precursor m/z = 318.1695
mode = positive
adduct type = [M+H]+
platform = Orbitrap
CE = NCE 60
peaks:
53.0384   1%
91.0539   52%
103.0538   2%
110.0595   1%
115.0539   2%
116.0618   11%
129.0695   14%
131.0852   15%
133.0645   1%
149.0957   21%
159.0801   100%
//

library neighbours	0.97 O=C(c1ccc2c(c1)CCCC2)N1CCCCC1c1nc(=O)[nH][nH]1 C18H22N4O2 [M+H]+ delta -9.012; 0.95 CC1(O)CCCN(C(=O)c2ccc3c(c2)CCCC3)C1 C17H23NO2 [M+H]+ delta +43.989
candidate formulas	C18H23NO4 (-1.5 ppm), C10H25ClFN5O3 (-2.4 ppm), C8H25Cl2N9 (+3.9 ppm); 14 CHNOPSFCl formulas within 5 ppm
formula	C18H23NO4
fragments	159.0801 C11H11O+; 131.0852 C10H11+; 91.0539 C7H7+
smiles	COCC1(C(=O)O)CCN(C(=O)c2ccc3c(c2)CCCC3)C1
